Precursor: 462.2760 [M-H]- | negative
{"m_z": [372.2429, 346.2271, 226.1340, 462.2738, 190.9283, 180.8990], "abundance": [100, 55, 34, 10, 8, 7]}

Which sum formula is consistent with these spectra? C28H37N3O3. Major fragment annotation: 372.2429 C25H30N3-; 226.1340 C14H16N3-. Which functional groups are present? carboxylic acid, tertiary amine, benzene ring, piperidine, imidazole. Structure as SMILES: CCOCCn1c(C2CCN(CCc3ccc(C(C)(C)C(=O)O)cc3)CC2)nc2ccccc21. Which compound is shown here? Bilastine. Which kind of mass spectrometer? Orbitrap ID-X. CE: NCE 20.
